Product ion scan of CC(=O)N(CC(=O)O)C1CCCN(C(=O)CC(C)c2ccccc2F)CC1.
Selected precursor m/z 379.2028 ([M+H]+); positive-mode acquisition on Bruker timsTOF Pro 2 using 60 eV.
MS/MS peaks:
up to 5%: 121.0456 84.0812 81.0692 96.0790 | 5 to 30%: 109.0458 77.0395 | over 30%: 123.0608 98.0973 103.0551
Collision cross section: 186.4
